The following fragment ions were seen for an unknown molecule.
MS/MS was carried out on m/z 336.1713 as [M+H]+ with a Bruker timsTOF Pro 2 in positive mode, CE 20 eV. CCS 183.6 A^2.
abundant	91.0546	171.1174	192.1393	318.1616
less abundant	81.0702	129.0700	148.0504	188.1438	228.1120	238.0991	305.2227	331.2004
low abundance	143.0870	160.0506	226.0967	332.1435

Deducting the [M+H]+ adduct from the precursor gives 336.1713 - 1.0073 = 335.1640 Da.
Against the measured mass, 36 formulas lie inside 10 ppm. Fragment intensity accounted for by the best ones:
C17H22FN3O3 -1.5 ppm, 92%
C20H21N3O2 +1.9 ppm, 96%
C10H19F2N9O2 +3.1 ppm, 94%
C13H18FN9O +6.5 ppm, 96%
C17H25N3O2S -8.1 ppm, 93%
Tie-break: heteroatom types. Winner C20H21N3O2 (+1.9 ppm, RDBE 12); runner-up C13H18FN9O needs more element kinds.
Proposed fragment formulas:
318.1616 C20H20N3O+, loss of water (H2O)
238.0991 C14H12N3O+, loss of C6H10O
192.1393 C12H18NO+, loss of C8H4N2O
171.1174 C13H15+, loss of C7H7N3O2
148.0504 C7H6N3O+, loss of C13H16O
91.0546 C7H7+, loss of C13H15N3O2; benzyl/tropylium
81.0702 C6H9+, loss of C14H13N3O2
Observed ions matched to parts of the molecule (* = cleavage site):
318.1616 *C1(CN(Cc2ccccc2)C(=O)c2ccc(C#N)cn2)CCCC1
238.0991 *N(Cc1ccccc1)C(=O)c1ccc(C#N)cn1
148.0504 *N(*)C(=O)c1ccc(C#N)cn1
91.0546 *Cc1ccccc1
What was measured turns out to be N#Cc1ccc(C(=O)N(Cc2ccccc2)CC2(O)CCCC2)nc1, i.e. C20H21N3O2.
Closely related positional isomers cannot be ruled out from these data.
